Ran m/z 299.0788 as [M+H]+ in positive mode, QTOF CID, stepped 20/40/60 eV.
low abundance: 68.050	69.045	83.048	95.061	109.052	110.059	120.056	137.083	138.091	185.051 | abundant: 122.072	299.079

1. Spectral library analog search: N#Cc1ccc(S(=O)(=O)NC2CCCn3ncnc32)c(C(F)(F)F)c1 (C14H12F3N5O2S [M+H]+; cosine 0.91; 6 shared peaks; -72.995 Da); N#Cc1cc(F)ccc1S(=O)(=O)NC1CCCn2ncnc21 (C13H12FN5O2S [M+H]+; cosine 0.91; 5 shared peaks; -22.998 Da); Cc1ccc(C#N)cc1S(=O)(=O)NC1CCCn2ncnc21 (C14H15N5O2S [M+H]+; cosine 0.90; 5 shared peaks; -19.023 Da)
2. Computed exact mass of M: 298.0711
3. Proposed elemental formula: C9H13F3N4O2S
4. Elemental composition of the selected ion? C9H14F3N4O2S+
5. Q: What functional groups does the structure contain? sulfonamide; trifluoromethyl
6. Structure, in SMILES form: CC(C(F)(F)F)S(=O)(=O)NC1CCCn2ncnc21
